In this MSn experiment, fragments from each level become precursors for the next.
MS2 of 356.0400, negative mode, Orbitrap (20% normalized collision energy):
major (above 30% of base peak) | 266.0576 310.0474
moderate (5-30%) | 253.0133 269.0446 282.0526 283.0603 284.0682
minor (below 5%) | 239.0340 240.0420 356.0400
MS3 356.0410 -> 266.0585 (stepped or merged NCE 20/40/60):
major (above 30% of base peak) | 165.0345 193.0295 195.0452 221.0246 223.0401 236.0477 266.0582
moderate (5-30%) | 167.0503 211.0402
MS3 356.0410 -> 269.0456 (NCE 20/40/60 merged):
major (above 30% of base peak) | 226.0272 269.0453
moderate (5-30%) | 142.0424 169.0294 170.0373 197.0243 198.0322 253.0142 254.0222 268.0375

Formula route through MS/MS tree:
C17H10NO8- -(CNO4)-> C16H10O4-
C17H10NO8- -(C2HNO3)-> C15H9O5-
adduct	[M-H]-
formula	C17H11NO8
np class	Alkaloids; Tyrosine alkaloids
smiles	O=[N+]([O-])c1cc2c(OC)cc(O)cc2c2c3c(cc(C(=O)O)c12)OCO3
name	Aristolochic acid d
main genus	Aristolochia
